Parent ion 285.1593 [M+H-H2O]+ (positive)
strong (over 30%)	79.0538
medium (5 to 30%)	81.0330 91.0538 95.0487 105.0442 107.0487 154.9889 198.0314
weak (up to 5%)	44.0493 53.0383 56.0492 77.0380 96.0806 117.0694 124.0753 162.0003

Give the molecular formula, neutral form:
C17H22N2O3
Formula, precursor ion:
C17H21N2O2+
Telltale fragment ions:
91.0538 = benzyl/tropylium; 77.0380 = phenyl
Rings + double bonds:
8
Report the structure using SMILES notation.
C(CNC(=O)NCCC(O)c1ccoc1)Cc1ccccc1
Instrument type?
Orbitrap ID-X
Which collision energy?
NCE 60
